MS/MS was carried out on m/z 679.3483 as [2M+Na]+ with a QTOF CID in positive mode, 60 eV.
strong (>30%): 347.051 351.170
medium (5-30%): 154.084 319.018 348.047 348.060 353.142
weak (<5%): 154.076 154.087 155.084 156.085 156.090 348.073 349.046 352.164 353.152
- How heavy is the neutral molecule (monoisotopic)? 328.1787
- Precursor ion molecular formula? C38H48N4NaO6+
- Exercise: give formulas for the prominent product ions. 156.085 C5H13N2NaO2+; 154.087 C8H12NO2+; 154.084 C6H13NNaO2+
- What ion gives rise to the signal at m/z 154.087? C8H12NO2+
- Based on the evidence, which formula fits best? C19H24N2O3
- How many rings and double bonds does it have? 9
- What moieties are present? methoxy; urea; benzene ring; morpholine
- Tentative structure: COCC1CN(C(=O)NC(C)c2cccc3ccccc23)CCO1
- Name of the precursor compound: 2-(methoxymethyl)-N-[1-(naphthalen-1-yl)ethyl]morpholine-4-carboxamide
